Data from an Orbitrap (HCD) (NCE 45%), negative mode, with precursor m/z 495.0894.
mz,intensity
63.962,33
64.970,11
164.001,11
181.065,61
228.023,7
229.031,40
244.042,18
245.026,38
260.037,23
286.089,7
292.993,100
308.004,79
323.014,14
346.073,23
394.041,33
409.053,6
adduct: [M-H]-
neutral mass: 496.0974
precursor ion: C21H23N2O8S2-
fragments: 394.041 C17H16NO6S2-, 308.004 C13H10NO4S2-, 292.993 C13H9O4S2-
formula: C21H24N2O8S2
rdbe: 11
groups: carboxylic acid; sulfonamide; benzene ring
smiles: CCC(NS(=O)(=O)c1ccc2c(c1)Cc1cc(S(=O)(=O)NC(CC)C(=O)O)ccc1-2)C(=O)O
